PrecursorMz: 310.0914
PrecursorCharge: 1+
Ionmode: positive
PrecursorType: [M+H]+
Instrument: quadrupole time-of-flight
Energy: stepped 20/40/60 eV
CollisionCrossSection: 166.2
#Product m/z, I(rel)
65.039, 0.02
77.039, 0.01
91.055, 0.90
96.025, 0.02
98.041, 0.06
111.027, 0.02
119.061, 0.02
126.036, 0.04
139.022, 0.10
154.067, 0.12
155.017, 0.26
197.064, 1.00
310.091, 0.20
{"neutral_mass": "309.0835", "precursor_ion": "C15H17FNO3S+", "fragments": "155.017 C7H7O2S+; 154.067 C8H9FNO+; 139.022 C7H7OS+", "formula": "C15H16FNO3S", "rdbe": "8", "groups": "sulfone; benzene ring; pyridine; aryl fluoride", "smiles": "Cc1ccc(S(=O)(=O)CCCn2cc(F)ccc2=O)cc1"}
